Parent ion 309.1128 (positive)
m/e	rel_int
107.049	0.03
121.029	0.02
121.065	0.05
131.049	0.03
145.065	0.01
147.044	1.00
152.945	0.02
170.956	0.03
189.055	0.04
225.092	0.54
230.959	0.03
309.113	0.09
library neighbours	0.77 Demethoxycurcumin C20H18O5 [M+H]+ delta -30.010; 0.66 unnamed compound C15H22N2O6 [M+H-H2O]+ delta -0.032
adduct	[M+H]+
formula	C19H16O4
class	Diarylheptanoids / Linear diarylheptanoids
np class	Shikimates and Phenylpropanoids > Diarylheptanoids > Linear diarylheptanoids
name	Bisdemethoxycurcumin
smiles	c1(C=CC(=O)CC(=O)C=Cc2ccc(O)cc2)ccc(O)cc1
main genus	Curcuma
instrument	Orbitrap ID-X
collision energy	NCE 20%
